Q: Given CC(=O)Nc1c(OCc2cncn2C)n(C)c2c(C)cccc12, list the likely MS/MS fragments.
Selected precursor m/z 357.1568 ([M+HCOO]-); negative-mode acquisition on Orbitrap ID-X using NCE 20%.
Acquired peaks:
44.9977   1000
216.0904   244
311.1524   186
